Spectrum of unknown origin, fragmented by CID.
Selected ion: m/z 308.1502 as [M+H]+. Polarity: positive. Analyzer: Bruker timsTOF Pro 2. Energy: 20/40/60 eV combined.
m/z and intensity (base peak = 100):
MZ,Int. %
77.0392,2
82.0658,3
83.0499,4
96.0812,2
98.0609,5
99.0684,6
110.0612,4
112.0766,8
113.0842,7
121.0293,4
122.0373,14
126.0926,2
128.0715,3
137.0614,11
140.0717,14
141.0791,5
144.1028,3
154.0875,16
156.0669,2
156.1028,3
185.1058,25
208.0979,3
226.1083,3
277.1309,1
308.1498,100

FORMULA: C16H21NO5
SMILES: COc1ccccc1OCC(=O)N1CCOCC12CCOC2
NAME: 1-{2,9-dioxa-6-azaspiro[4.5]decan-6-yl}-2-(2-methoxyphenoxy)ethan-1-one
